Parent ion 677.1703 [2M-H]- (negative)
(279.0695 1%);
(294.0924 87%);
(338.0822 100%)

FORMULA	C14H17N3O5S
INSTRUMENT	Bruker timsTOF Pro 2
COLLISION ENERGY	20 eV
CCS	235.3
